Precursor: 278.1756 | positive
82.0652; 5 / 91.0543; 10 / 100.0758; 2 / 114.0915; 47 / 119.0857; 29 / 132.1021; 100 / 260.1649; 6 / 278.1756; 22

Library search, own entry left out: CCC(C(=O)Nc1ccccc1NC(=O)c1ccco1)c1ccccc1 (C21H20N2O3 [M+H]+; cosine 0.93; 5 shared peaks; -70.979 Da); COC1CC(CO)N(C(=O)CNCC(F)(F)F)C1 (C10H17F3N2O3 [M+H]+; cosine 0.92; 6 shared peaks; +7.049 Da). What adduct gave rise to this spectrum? [M+H]+. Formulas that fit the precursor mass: C9H23N7OS (-0.6 ppm), C16H23NO3 (+1.9 ppm), C13H24FNO4 (-2.2 ppm), C14H25F2NS (+2.7 ppm); 5 CHNOPSFCl formulas within 5 ppm. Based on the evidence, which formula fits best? C16H23NO3. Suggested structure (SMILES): CCC(C(=O)N1CC(OC)CC1CO)c1ccccc1. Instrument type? Orbitrap ID-X. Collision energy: 20% (normalized).
